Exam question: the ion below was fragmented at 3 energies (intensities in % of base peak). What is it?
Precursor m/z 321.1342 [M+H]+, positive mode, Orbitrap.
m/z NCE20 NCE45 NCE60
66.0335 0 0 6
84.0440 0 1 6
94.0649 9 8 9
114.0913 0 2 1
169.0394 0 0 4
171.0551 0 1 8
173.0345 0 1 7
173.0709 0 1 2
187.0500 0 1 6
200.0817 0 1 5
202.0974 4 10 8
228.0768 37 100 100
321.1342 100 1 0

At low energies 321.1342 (C18H17N4O2+) dominates the spectrum; 228.0768 (C12H10N3O2+) does so at high energies.
Product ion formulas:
228.0768 C12H10N3O2+
Suggest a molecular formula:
C18H16N4O2
Structure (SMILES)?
Cn1nc(-c2cccc(NC(=O)Nc3ccccc3)c2)ccc1=O
